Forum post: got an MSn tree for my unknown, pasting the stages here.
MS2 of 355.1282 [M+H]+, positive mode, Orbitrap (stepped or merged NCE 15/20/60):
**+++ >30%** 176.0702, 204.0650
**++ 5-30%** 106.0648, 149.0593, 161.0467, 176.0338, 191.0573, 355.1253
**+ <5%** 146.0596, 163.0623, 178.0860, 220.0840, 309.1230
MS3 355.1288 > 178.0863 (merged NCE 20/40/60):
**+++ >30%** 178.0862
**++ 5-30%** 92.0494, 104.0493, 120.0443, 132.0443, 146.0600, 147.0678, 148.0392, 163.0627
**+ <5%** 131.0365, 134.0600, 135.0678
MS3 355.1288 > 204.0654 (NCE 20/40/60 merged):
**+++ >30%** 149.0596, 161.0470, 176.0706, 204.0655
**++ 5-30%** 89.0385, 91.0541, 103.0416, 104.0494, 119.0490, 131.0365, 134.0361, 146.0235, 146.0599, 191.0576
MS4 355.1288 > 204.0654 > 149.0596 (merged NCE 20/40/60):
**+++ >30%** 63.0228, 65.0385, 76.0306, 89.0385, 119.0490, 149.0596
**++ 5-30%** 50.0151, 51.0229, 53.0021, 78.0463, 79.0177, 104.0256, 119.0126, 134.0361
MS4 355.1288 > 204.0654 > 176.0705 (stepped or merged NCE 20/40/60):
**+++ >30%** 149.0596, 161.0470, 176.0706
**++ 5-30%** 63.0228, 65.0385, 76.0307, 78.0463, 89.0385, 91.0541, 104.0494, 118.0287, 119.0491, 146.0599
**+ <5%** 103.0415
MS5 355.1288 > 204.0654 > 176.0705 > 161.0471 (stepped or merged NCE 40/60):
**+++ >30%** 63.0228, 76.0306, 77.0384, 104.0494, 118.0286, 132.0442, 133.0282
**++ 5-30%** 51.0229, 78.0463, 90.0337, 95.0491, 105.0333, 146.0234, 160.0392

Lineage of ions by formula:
C19H19N2O5+ -(C9H7NO3)-> C10H12NO2+
C19H19N2O5+ -(C8H9NO2)-> C11H10NO3+ -(C2HNO)-> C9H9O2+
C19H19N2O5+ -(C8H9NO2)-> C11H10NO3+ -(CO)-> C10H10NO2+ -(CH3)-> C9H7NO2+
What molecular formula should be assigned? C19H18N2O5. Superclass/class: Organic acids and derivatives > Carboxylic acids and derivatives > Amino acids, peptides, and analogues. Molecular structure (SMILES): COc1ccc(OC)c2[nH]c(C(=O)NC(C(=O)O)c3ccccc3)cc12.
